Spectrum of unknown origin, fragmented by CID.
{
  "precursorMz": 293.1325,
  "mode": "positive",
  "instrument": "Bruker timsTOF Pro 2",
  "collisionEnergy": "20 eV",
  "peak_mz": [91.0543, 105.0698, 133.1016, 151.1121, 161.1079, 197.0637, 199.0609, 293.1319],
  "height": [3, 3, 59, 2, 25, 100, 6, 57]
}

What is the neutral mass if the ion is [M+H]+? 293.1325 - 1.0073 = 292.1252 Da.
Tolerance 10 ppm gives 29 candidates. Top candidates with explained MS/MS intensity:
C12H21FN2O3S -1.6 ppm, 100%
C15H20N2O2S +2.3 ppm, 100%
C8H17FN8OS +7.6 ppm, 100%
Tied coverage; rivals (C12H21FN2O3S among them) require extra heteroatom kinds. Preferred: C15H20N2O2S, +2.3 ppm, RDBE 7.
Interpreting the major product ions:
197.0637 C10H13O2S+, loss of C5H8N2
133.1016 C10H13+, loss of C5H8N2O2S
Confirmed: Cc1cc(C)n(S(=O)(=O)c2ccc(C(C)(C)C)cc2)n1 (C15H20N2O2S).
